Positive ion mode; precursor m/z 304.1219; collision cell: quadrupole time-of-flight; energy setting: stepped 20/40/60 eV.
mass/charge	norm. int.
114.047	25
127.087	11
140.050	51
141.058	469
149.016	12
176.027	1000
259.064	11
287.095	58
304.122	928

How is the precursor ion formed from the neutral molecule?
[M+H]+
Mass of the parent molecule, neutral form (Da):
303.1138
Which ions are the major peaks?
287.095 C16H16ClN2O+, 176.027 C10H7ClN+, 141.058 C10H7N+, 140.050 C10H6N+
Assign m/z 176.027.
C10H7ClN+
What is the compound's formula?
C16H18ClN3O
What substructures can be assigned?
amide, tertiary amine, benzene ring, pyridine, pyrrolidine, aryl chloride
Elucidated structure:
NC(=O)CC1CCN(Cc2cc(Cl)cc3cccnc23)C1
